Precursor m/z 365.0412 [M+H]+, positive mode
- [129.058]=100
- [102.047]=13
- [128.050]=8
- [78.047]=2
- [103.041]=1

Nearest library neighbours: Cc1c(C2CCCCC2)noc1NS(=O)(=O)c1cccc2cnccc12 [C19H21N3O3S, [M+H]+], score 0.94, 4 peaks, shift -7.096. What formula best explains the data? C16H10F2N2O4S. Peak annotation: 128.050 C9H6N+. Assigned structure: O=C(O)c1cc(NS(=O)(=O)c2cccc3ncccc23)c(F)cc1F. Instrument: Bruker timsTOF Pro 2. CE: 60 eV. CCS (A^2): 174.2.
